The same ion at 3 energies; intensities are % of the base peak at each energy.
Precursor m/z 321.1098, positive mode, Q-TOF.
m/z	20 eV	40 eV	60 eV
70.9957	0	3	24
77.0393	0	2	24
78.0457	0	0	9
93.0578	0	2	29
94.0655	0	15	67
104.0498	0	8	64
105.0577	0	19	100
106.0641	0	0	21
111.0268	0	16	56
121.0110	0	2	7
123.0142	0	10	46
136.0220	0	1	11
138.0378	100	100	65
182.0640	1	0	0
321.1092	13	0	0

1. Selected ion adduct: [M+H]+
2. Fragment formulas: 138.0378 C7H8NS+; 136.0220 C7H6NS+; 123.0142 C6H5NS+; 111.0268 C6H7S+; 94.0655 C6H8N+; 93.0578 C6H7N+
3. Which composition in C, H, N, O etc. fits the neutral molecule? C16H20N2OS2
4. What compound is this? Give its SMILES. OCC1CN(Cc2cnc(C3CC3)s2)CC1c1ccsc1
